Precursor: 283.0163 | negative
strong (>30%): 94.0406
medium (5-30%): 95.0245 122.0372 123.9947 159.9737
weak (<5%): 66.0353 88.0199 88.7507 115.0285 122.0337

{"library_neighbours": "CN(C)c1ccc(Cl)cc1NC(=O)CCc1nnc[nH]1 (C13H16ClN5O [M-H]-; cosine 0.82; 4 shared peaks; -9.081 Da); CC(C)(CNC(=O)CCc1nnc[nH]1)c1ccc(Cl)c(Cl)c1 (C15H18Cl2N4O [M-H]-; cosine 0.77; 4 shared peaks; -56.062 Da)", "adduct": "[M-H]-", "formula": "C11H10Cl2N4O", "fragments": "159.9737 C6H4Cl2N-; 123.9947 C6H3ClN-; 94.0406 C4H4N3-", "smiles": "n1nc[nH]c1CCC(=O)Nc1ccc(Cl)c(Cl)c1", "instrument": "Bruker timsTOF Pro 2", "collision_energy": "60 eV", "ccs": "169.8"}
